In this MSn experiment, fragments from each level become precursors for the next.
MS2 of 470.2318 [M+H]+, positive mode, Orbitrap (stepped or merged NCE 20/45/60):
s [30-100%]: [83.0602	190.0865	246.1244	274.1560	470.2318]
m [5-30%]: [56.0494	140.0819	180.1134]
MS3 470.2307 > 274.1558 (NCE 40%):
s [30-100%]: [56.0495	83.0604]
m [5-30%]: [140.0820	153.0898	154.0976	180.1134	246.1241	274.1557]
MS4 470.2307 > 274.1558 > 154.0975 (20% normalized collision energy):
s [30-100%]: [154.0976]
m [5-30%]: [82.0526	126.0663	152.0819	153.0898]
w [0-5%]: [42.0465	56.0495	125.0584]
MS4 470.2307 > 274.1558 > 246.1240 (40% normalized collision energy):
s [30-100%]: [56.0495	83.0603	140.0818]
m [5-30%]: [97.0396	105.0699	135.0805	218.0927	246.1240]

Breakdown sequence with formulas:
C25H33ClN5O2+ -(C10H13ClN2)-> C15H20N3O2+ -(C8H8O)-> C7H12N3O+
C25H33ClN5O2+ -(C10H13ClN2)-> C15H20N3O2+ -(C2H4)-> C13H16N3O2+
Question: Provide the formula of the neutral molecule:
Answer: C25H32ClN5O2
Question: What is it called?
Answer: nefazodone
Question: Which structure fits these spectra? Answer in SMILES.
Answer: c1(=O)n(CCCN2CCN(c3cccc(Cl)c3)CC2)nc(CC)n1CCOc1ccccc1
